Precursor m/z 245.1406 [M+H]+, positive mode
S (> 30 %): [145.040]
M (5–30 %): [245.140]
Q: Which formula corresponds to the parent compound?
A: C13H16N4O
Q: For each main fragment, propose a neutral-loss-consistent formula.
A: 145.040 C8H5N2O+
Q: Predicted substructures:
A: amide, tertiary amine, benzene ring, piperazine, pyrazole
Q: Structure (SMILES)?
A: CN1CCN(C(=O)c2ccc3[nH]ncc3c2)CC1
Q: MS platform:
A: Bruker timsTOF Pro 2
Q: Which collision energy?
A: 20 eV
